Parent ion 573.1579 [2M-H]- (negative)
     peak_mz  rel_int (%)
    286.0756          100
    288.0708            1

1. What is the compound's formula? C12H17NO5S
2. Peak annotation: 286.0756 C12H16NO5S-
3. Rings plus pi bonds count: 5
4. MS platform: Bruker timsTOF Pro 2
5. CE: 20 eV
6. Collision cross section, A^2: 218.6
